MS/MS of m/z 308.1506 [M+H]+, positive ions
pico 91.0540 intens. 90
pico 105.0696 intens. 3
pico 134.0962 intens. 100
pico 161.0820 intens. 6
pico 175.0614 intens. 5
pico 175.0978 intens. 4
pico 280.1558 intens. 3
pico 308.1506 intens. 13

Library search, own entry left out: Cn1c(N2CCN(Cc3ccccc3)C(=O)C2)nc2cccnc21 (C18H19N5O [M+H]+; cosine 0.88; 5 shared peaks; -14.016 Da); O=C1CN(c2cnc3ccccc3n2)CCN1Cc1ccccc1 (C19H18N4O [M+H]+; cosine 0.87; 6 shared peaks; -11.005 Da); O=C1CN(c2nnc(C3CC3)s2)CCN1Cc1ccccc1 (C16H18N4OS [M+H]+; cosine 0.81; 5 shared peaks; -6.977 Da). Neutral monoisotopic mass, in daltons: 307.1433. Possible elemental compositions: C17H17N5O (0.0 ppm), C9H19ClFN9 (-0.9 ppm), C9H21N7O3S (+2.2 ppm), C16H21NO5 (+4.4 ppm); 11 CHNOPSFCl formulas within 5 ppm. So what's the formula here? C17H17N5O. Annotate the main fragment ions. 175.0978 C9H11N4+; 175.0614 C8H7N4O+; 161.0820 C8H9N4+; 134.0962 C9H12N+; 91.0540 C7H7+. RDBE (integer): 12. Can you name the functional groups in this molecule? lactam; benzene ring; piperazine; pyrazole. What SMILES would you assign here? O=C1CN(c2nccn3nccc23)CCN1Cc1ccccc1. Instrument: Orbitrap ID-X. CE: NCE 30.
